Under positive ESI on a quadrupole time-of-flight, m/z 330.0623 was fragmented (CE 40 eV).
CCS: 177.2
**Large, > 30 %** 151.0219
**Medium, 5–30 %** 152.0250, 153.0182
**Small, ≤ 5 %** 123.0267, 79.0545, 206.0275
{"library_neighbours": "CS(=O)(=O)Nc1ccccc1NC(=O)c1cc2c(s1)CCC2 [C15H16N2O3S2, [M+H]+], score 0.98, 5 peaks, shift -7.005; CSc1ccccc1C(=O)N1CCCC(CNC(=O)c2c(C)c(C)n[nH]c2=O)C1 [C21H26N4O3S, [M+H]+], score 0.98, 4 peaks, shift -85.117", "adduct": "[M+H-NH3]+", "formula": "C17H18N2O2S2", "smiles": "NC(=O)c1c(NC(=O)c2cc3c(s2)CCC3)sc2c1CCCC2"}
